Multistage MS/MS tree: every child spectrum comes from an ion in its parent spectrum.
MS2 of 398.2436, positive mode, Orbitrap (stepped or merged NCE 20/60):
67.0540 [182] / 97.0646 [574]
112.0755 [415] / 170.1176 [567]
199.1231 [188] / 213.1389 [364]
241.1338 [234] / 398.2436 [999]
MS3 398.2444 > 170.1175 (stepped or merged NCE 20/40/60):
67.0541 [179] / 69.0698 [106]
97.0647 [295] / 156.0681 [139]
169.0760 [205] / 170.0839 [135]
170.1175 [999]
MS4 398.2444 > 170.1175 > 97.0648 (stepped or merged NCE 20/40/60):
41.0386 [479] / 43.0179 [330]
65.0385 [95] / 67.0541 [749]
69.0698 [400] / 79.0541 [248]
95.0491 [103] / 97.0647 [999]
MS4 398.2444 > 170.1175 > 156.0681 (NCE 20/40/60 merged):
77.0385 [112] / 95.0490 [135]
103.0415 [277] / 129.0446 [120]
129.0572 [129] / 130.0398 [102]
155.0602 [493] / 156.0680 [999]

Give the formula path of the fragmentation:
C23H32N3O3+ -(C14H16N2O)-> C9H16NO2+ -(C3H7NO)-> C6H9O+
Note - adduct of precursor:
[M+H]+
Molecular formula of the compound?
C23H31N3O3
Canonical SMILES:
O=C(Cn1c(C2CCCCC2)nc2ccccc21)N1CCOC2(CCOCC2)C1
